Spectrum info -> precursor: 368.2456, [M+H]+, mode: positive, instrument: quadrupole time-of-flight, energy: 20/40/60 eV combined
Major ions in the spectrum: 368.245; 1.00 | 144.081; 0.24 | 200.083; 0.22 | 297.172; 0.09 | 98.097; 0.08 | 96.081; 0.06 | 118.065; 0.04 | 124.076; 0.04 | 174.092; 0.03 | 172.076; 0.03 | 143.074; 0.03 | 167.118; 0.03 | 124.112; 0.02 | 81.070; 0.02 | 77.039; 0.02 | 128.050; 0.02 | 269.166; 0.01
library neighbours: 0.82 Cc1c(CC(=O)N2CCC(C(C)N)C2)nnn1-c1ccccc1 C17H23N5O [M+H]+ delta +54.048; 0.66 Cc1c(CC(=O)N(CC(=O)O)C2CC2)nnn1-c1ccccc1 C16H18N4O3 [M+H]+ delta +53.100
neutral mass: 367.2372
formula: C21H29N5O
precursor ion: C21H30N5O+
smiles: C1CCCN1C1CCCN(C(=O)Cc2nnn(-c3ccccc3)c2C)CC1
